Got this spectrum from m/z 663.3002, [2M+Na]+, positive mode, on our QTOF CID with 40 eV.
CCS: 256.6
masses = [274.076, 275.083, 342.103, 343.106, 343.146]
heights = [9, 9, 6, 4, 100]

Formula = C17H24N2O2S
